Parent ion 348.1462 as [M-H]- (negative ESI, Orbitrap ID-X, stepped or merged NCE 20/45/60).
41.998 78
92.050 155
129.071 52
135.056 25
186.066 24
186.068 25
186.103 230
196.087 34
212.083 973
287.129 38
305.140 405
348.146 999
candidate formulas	C15H24FNO7 (-0.6 ppm), C16H23ClF3N3 (+0.6 ppm), C19H19N5O2 (-1.1 ppm), C11H21ClFN9O (-2.0 ppm), C18H23NO6 (+2.7 ppm); 26 CHNOPSFCl formulas within 5 ppm
formula	C19H19N5O2
groups	amide; urea; benzene ring; pyrazole
smiles	[nH]1nc(NC(=O)c2ccc(NC(N)=O)cc2)cc1-c1cc(C)cc(C)c1
